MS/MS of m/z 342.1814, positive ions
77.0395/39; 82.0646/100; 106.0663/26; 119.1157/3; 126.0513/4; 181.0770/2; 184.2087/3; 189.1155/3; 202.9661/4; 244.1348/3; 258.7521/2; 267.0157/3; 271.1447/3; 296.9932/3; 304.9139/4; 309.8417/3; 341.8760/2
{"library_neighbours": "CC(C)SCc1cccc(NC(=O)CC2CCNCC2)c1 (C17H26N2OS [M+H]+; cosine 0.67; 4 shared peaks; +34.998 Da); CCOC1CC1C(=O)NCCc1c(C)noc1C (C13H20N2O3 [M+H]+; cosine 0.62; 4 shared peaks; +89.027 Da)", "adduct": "[M+H]+", "formula": "C19H23N3O3", "precursor_ion": "C19H24N3O3+", "fragments": "106.0663 C7H8N+, 82.0646 C5H8N+, 77.0395 C6H5+", "smiles": "COC1CC(COc2cccnc2)N(C(=O)Cc2ccncc2C)C1", "name": "1-[(2S,4R)-4-methoxy-2-[(pyridin-3-yloxy)methyl]pyrrolidin-1-yl]-2-(3-methylpyridin-4-yl)ethan-1-one", "instrument": "Bruker timsTOF Pro 2", "collision_energy": "60 eV", "ccs": "203.0"}
